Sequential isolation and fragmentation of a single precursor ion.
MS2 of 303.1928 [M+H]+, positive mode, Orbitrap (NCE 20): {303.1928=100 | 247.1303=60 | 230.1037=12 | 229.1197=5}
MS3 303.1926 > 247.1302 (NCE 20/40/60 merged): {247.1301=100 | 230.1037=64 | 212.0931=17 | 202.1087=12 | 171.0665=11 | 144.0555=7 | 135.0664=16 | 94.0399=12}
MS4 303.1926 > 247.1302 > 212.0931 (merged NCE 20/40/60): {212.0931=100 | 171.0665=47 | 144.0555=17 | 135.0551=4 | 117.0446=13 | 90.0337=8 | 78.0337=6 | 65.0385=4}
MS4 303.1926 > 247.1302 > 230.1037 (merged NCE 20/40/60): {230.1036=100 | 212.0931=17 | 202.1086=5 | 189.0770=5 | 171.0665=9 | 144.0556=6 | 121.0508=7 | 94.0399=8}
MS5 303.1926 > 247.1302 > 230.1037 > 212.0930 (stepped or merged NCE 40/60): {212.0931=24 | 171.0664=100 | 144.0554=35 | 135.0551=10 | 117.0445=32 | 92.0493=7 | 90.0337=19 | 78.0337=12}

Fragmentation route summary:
C15H23N6O+ -(C4H8)-> C11H15N6O+ -(H5NO)-> C11H10N5+
C15H23N6O+ -(C4H8)-> C11H15N6O+ -(H3N)-> C11H12N5O+ -(H2O)-> C11H10N5+
1. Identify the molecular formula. C15H22N6O
2. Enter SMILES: C1CC(C(=O)NC(C)(C)C)CN1c1nccn2c(C)nnc12
